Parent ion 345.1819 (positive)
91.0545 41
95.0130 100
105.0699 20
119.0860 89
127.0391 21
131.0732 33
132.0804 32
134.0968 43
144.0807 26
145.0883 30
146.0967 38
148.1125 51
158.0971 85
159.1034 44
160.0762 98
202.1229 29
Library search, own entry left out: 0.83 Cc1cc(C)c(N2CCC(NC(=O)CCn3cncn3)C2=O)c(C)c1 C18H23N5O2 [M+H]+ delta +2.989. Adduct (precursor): [M+H]+. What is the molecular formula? C19H24N2O4. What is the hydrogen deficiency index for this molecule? 9. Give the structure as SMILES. COC(=O)C1(C(=O)NC2CCN(c3c(C)cc(C)cc3C)C2=O)CC1. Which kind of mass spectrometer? Bruker timsTOF Pro 2. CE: 60 eV. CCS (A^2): 185.3.
